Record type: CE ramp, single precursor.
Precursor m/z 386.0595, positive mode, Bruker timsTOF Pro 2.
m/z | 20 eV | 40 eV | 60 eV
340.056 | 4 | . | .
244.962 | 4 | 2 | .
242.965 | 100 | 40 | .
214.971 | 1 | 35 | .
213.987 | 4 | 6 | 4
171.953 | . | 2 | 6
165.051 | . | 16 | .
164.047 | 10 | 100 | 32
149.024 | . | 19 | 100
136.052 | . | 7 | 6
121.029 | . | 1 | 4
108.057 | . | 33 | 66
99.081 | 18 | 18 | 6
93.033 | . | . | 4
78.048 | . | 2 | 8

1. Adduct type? [M+H]+
2. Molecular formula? C16H20BrNO5
3. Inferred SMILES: COc1ccc(C(NC(=O)C2OC(C)CC2C)C(=O)O)cc1Br
